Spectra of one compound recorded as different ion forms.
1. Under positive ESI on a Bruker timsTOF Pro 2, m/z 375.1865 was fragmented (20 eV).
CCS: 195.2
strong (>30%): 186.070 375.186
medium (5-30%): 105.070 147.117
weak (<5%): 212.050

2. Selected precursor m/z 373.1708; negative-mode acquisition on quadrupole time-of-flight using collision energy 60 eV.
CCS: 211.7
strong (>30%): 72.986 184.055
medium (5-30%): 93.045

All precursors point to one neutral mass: 374.1792 from 375.1865 as [M+H]+; 374.1781 from 373.1708 as [M-H]-.
- Give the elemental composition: C19H26N4O2S
- Major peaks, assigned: from the [M+H]+ precursor, 186.070 C7H12N3OS+; 147.117 C11H15+; 105.070 C8H9+
- Annotated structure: CC(C)Cc1ccccc1CNC(=O)Nc1nnc(C2CCOCC2)s1
